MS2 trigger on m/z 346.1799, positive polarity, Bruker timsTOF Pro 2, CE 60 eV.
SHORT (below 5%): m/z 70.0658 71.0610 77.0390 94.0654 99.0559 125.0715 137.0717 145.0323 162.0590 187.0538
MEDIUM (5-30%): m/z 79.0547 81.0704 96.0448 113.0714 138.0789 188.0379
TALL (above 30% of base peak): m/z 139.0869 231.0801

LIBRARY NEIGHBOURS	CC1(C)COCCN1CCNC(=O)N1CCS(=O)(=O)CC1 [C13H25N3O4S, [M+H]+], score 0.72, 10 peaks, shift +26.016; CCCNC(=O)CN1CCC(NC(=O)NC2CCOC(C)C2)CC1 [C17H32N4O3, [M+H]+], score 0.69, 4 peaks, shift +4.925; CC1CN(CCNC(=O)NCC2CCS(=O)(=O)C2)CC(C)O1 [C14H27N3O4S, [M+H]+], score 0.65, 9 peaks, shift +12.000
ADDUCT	[M+H]+
NEUTRAL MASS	345.1722
CANDIDATE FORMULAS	C14H25FN5O2P (-1.1 ppm), C15H27N3O4S (+1.1 ppm), C12H26ClF2N5O2 (-4.9 ppm), C15H27F4NOS (-6.7 ppm), C15H28ClN5S (-8.0 ppm); 46 CHNOPSFCl formulas within 10 ppm
FORMULA	C15H27N3O4S
SMILES	C1C2C(CCS2(=O)=O)CN1C(=O)NCCN1CCOCC1(C)C
